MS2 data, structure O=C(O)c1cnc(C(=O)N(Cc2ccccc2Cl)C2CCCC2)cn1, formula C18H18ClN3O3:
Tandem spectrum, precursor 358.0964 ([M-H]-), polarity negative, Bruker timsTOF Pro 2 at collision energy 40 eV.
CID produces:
over 30%: [120.021 [C5H2N3O-],189.091,216.010]
5 to 30%: [78.021,121.029,150.012 [C8H5ClN-],285.081 [C16H14ClN2O-],314.108 [C17H17ClN3O-]]
up to 5%: [93.008 [C4HN2O-],125.015,160.054,161.059,167.062,169.041 [C10H5N2O-],188.082 [C10H10N3O-]]
Collision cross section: 200.3
